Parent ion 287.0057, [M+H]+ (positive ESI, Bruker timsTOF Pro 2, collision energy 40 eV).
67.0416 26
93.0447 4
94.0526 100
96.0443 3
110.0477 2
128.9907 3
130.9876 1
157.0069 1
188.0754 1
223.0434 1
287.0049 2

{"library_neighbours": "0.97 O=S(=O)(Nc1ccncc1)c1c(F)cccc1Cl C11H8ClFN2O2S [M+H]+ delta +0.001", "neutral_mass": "285.9979", "formula": "C11H8ClFN2O2S", "smiles": "O=S(=O)(Nc1ccncc1)c1cccc(Cl)c1F"}
